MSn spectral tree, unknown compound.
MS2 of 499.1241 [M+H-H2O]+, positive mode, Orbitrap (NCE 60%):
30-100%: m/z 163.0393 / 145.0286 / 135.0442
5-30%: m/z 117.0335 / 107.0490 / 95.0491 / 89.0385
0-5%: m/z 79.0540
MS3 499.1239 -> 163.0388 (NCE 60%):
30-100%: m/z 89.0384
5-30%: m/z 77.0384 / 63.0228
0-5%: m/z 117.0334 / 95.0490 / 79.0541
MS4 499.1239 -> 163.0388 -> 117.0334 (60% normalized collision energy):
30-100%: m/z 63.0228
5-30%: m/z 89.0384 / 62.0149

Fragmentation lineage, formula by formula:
C25H23O11+ -(C16H16O8)-> C9H7O3+ -(CH2O2)-> C8H5O+
FORMULA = C25H24O12
CLASS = Alcohols and polyols
NAME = Dicaffeoylquinic acid
SMILES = O=C(C=Cc1ccc(O)c(O)c1)OC1CC(O)(C(=O)O)CC(OC(=O)C=Cc2ccc(O)c(O)c2)C1O
